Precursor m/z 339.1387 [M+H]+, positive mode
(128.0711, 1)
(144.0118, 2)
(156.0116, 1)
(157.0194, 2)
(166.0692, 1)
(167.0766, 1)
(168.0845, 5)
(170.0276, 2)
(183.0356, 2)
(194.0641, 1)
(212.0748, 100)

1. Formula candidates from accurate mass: C10H21F3N2O7 (+4.0 ppm), C16H22N2O4S (+4.1 ppm), C13H18N6O5 (-7.2 ppm), C13H20F2N2O6 (+7.3 ppm), C21H22O2S (-7.8 ppm); 66 CHNOPSFCl formulas within 10 ppm
2. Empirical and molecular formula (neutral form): C16H22N2O4S
3. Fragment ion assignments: 212.0748 C10H14NO2S+; 168.0845 C9H14NS+
4. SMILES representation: C1(OC(=O)c2sc(C3CCCC3)nc2C)CCN(C(=O)OC)C1
5. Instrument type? Bruker timsTOF Pro 2
6. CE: 40 eV
